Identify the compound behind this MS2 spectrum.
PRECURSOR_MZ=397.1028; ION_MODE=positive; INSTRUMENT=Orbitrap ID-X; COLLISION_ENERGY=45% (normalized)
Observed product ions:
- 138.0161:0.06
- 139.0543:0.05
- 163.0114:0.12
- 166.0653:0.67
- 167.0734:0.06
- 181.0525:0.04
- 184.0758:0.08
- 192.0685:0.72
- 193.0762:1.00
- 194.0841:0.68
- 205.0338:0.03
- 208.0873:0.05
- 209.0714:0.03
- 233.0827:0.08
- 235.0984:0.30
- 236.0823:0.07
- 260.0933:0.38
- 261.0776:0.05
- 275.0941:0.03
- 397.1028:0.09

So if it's [M+H]+, the molecule itself is 397.1028 - 1.0073 = 396.0955 Da.
Formula: C19H11F3N6O, +2.2 ppm, RDBE 16 (one of 107 candidates at 5 ppm).
Interpretation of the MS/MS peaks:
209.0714 C13H9N2O+, loss of C6H3F3N4
205.0338 C6H4F3N4O+, loss of C13H8N2
193.0762 C13H9N2+, loss of C6H3F3N4O
Rough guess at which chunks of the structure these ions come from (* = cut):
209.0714 *Oc1ccc(-n2ncc3ccccc32)cc1
205.0338 *Oc1cc(C(F)(F)F)nc2ncnn12
193.0762 *c1ccc(-n2ncc3ccccc32)cc1
The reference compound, FC(F)(F)c1cc(Oc2ccc(-n3ncc4ccccc43)cc2)n2ncnc2n1, has the formula C19H11F3N6O.
